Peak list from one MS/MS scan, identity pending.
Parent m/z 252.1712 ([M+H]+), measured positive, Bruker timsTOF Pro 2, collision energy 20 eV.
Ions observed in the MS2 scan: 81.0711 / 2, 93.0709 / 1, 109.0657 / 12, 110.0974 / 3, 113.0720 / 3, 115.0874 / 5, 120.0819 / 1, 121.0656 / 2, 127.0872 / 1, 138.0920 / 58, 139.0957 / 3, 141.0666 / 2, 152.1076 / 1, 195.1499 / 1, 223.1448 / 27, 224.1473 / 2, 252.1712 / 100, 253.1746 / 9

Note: [M+H]+ assumed; M = 252.1712 - 1.0073 = 251.1639 Da.
A 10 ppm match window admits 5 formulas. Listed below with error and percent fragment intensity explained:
C13H21N3O2 +2.2 ppm, 89%
C10H22FN3O3 -2.4 ppm, 25%
C11H26NO3P -4.4 ppm, 20%
C12H26ClNO2 -5.1 ppm, 0%
C8H22ClN7 +5.6 ppm, 26%
Checked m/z 109.0657 again - fits C7H9O+ under C13H21N3O2, nothing fits under C8H22ClN7.
Fragment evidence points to C13H21N3O2; deviation +2.2 ppm, 5 rings plus double bonds.
Fragment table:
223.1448 C12H19N2O2+, loss of CH3N
138.0920 C8H12NO+, loss of C5H10N2O
115.0874 C5H11N2O+, loss of C8H11NO
113.0720 C5H9N2O+, loss of C8H13NO
109.0657 C7H9O+, loss of C6H13N3O
Record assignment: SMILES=CC1C(=O)NCCN1C(=O)C1CC12CCNCC2; formula=C13H21N3O2
